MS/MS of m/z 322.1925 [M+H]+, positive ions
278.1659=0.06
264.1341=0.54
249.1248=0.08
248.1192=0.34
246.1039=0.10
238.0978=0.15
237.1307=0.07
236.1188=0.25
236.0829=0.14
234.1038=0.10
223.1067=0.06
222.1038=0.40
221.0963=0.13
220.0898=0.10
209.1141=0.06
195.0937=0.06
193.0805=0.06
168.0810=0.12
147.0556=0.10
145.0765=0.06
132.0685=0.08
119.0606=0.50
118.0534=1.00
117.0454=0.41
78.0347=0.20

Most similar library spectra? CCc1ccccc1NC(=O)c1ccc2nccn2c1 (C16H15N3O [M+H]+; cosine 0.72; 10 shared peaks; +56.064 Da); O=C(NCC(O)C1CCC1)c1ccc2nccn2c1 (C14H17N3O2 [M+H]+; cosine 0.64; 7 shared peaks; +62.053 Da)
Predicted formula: C20H23N3O
Assigned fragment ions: 248.1192 C16H14N3+, 238.0978 C14H12N3O+, 236.1188 C15H14N3+, 118.0534 C7H6N2+, 117.0454 C7H5N2+
Compound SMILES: CC(C)c1cccc(C(C)C)c1NC(=O)c1ccc2nccn2c1
Instrument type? Bruker timsTOF Pro 2
Which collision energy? 60 eV
Collision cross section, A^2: 180.4
